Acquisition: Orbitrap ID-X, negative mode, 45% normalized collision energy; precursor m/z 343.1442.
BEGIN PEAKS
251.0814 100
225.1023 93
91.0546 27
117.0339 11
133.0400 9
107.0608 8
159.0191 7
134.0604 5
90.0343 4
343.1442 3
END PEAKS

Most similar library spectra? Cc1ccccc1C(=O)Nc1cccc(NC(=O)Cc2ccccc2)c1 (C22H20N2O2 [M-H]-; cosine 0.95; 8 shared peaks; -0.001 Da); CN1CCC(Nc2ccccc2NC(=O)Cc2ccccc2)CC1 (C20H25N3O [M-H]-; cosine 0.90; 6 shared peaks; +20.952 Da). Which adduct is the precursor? [M-H]-. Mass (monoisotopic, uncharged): 344.1525. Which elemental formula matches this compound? C22H20N2O2. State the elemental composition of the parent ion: C22H19N2O2-. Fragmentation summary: 251.0814 C15H11N2O2-; 225.1023 C14H13N2O-; 159.0191 C8H3N2O2-; 134.0604 C8H8NO-; 133.0400 C7H5N2O-; 117.0339 C8H5O-; 107.0608 C6H7N2-; 91.0546 C7H7-. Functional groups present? amide; benzene ring. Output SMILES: Cc1ccc(NC(=O)c2cccc(NC(=O)Cc3ccccc3)c2)cc1.
